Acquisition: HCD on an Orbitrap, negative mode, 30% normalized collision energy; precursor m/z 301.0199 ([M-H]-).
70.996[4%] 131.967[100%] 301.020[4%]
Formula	C15H11ClN2OS
Smiles	Cc1nc(Cl)sc1C(=O)Nc1ccc2ccccc2c1
